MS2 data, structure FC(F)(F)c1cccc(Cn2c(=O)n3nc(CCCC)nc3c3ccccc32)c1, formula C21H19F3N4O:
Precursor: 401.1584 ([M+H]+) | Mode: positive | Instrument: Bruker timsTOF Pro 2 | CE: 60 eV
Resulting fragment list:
{159.042, 100} C8H6F3+
{139.036, 5}
{119.030, 4}
{109.045, 29} C7H6F+
CCS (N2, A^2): 195.4
